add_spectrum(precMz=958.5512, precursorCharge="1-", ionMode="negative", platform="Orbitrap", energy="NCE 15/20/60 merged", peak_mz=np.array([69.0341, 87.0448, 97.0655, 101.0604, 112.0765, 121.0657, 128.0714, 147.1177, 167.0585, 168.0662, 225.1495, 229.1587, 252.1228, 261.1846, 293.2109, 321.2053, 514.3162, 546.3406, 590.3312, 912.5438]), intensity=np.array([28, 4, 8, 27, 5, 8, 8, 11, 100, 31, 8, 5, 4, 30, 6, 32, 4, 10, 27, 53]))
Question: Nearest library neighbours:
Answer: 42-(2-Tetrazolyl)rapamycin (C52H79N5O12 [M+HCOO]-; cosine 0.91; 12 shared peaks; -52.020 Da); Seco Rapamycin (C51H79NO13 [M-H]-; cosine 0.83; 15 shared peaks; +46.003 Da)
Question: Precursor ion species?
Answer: [M+HCOO]-
Question: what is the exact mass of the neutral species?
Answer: 913.5551
Question: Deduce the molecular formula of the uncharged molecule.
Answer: C51H79NO13
Question: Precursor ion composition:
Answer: C52H80NO15-
Question: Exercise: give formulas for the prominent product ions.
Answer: 912.5438 C51H78NO13-; 101.0604 C5H9O2-; 97.0655 C6H9O-; 87.0448 C4H7O2-; 69.0341 C4H5O-
Question: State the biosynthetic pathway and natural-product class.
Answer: Polyketides / Macrolides
Question: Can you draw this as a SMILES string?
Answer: COC1CC2CCC(C)C(O)(O2)C(=O)C(=O)N2CCCCC2C(=O)OC(C(C)CC2CCC(O)C(OC)C2)CC(=O)C(C)C=C(C)C(O)C(OC)C(=O)C(C)CC(C)C=CC=CC=C1C
Question: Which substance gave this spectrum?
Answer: Rapamycin
Question: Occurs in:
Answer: Streptomyces hygroscopicus, Streptomyces rapamycinicus, Streptomyces iranensis
